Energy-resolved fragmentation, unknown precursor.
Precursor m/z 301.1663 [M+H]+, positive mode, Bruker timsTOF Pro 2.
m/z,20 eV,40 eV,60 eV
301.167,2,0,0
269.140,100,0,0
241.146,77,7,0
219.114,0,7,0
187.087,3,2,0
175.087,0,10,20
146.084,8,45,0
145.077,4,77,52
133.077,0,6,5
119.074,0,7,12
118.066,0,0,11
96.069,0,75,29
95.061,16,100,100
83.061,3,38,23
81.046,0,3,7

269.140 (C15H17N4O+) is most intense at low collision energy but is overtaken by 95.061 (C5H7N2+) at high collision energy.
Question: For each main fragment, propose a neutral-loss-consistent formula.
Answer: 269.140 C15H17N4O+, 241.146 C14H17N4+, 175.087 C10H11N2O+, 146.084 C9H10N2+, 145.077 C9H9N2+, 119.074 C8H9N+, 118.066 C8H8N+, 96.069 C5H8N2+
Question: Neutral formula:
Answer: C16H20N4O2
Question: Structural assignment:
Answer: COCN1C(=O)CCc2cc(NCc3cncn3C)ccc21
